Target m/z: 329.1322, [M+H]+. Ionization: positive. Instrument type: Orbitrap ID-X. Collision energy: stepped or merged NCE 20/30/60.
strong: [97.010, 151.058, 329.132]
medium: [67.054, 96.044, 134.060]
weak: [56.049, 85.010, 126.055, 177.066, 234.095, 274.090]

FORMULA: C18H20N2O2S
SMILES: C1CCC(C(=O)N2CC(Oc3cccnc3)C2)(c2cccs2)C1
